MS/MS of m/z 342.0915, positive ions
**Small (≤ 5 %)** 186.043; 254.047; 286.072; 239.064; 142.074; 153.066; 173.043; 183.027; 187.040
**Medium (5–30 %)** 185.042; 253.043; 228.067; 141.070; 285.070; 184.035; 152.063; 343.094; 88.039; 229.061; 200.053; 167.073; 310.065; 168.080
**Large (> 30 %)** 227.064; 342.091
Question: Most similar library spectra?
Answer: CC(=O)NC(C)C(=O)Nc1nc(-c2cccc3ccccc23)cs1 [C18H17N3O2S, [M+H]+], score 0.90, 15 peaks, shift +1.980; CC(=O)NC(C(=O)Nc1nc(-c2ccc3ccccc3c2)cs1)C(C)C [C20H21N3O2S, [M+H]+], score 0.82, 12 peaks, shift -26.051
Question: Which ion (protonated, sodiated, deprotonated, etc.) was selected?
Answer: [M+H]+
Question: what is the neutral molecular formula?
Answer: C17H15N3O3S
Question: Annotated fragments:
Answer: 253.043 C14H9N2OS+, 227.064 C13H11N2S+, 88.039 C3H6NO2+
Question: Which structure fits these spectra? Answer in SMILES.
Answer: COC(=O)NCC(=O)Nc1nc(-c2ccc3ccccc3c2)cs1
Question: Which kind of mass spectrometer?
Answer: Bruker timsTOF Pro 2
Question: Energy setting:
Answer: 20/40/60 eV combined
Question: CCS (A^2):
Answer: 181.1
